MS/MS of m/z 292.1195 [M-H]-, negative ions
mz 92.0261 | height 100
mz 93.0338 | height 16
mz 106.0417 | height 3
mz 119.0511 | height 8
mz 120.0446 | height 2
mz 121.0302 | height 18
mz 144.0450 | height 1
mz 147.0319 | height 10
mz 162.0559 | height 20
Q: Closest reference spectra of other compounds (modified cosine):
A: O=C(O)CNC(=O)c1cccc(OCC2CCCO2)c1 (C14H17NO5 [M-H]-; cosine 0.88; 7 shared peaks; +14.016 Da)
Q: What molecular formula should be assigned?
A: C15H19NO5
Q: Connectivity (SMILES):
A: CC(NC(=O)c1cccc(OCC2CCCO2)c1)C(=O)O
Q: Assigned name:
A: (2S)-2-({3-[(oxolan-2-yl)methoxy]phenyl}formamido)propanoic acid
Q: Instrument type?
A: Bruker timsTOF Pro 2
Q: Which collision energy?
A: 60 eV
Q: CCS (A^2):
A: 175.3
